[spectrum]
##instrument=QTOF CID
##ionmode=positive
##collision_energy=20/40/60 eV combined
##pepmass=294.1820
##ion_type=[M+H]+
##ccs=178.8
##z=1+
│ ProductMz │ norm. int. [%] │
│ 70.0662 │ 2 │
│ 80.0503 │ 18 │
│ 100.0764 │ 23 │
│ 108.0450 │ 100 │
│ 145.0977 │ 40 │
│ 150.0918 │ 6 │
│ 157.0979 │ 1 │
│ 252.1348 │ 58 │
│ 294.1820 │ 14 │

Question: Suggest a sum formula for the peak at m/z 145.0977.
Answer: C6H13N2O2+
Question: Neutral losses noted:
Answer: C3H6 (propene) to 252.1348
Question: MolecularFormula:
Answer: C15H23N3O3
Question: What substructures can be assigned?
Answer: amide; tertiary amine; pyridine; morpholine
Question: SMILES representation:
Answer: CC(C)Oc1ccc(CNC(=O)C2CN(C)CCO2)cn1
Question: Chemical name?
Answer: 4-methyl-N-{[6-(propan-2-yloxy)pyridin-3-yl]methyl}morpholine-2-carboxamide
